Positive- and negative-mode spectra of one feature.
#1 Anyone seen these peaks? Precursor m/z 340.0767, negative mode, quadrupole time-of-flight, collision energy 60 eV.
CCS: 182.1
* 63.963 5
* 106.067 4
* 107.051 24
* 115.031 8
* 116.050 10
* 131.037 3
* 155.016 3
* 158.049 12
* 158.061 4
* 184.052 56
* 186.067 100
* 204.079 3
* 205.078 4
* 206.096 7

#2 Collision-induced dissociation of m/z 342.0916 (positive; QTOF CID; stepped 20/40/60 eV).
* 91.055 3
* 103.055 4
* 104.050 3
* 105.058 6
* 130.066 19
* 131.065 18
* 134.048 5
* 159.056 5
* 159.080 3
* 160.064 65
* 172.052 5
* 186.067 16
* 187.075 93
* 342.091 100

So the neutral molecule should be 341.0840 from 340.0767 as [M-H]-, 341.0843 from 342.0916 as [M+H]+.
Formula	C17H15N3O3S
Fragments	from the [M+H]+ precursor, 186.067 C10H8N3O+; 91.055 C7H7+
Smiles	Cc1ccc(S(=O)(=O)Nc2cccc(-c3ccc(=O)[nH]n3)c2)cc1
